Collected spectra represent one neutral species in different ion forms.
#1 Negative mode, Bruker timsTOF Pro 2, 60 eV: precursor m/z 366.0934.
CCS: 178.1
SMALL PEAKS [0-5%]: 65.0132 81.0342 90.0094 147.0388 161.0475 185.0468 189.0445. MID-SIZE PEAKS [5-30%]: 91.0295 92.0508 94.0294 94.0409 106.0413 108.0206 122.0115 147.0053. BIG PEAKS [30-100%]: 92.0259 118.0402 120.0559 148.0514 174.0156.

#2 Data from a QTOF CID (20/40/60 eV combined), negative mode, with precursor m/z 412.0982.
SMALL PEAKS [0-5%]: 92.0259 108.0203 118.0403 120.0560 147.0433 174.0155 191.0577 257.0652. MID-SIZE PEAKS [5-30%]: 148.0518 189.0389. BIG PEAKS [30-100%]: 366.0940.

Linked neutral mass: 367.1007 from 366.0934 as [M-H]-; 367.1000 from 412.0982 as [M+HCOO]-
Formula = C14H12F3N7O2
Fragments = from the [M+HCOO]- precursor, 366.0940 C14H11F3N7O2-, 189.0389 C6H4F3N4-, 148.0518 C7H6N3O-, 108.0203 C4H2N3O-
Smiles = Cn1cc(-c2noc(C3CC(=O)N(c4cn[nH]c4)C3)n2)c(C(F)(F)F)n1
